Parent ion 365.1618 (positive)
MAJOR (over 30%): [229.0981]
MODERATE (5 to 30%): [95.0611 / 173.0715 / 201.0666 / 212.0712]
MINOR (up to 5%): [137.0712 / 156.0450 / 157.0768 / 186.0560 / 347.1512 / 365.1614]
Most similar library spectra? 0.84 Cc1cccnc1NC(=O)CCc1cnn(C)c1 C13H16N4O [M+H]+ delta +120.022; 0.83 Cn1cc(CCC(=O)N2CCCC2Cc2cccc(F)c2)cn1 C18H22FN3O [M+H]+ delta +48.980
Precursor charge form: [M+H]+
What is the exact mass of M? 364.1535
State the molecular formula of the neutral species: C20H20N4O3
What's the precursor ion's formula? C20H21N4O3+
Which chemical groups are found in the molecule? amide, benzene ring, pyridine, pyrazole
Compound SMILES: Cn1cc(CCC(=O)Nc2cccc(-c3ccc4c(c3)OCCO4)n2)cn1
MS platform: Bruker timsTOF Pro 2
Collision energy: 40 eV
Collision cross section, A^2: 190.3
